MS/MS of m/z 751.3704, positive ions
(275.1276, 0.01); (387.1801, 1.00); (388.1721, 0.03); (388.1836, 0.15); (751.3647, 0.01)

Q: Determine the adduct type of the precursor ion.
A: [2M+Na]+
Q: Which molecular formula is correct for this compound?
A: C21H24N4O2
Q: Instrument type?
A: Bruker timsTOF Pro 2
Q: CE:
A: 20/40/60 eV combined
Q: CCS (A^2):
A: 284.0
